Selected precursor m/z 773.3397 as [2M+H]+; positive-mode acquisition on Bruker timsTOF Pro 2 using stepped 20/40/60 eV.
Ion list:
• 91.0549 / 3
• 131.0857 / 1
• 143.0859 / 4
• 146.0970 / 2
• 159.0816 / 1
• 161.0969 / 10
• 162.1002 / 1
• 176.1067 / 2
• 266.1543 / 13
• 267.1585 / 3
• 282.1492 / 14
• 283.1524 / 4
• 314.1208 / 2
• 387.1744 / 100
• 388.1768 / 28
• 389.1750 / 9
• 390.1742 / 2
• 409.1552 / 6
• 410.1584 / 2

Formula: C21H26N2O3S
Diagnostic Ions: 91.0549 = benzyl/tropylium
Groups: amide, sulfonamide, benzene ring
Smiles: O=C(NCc1ccc(S(=O)(=O)NC2CC2)cc1)c1ccccc1CC(C)C
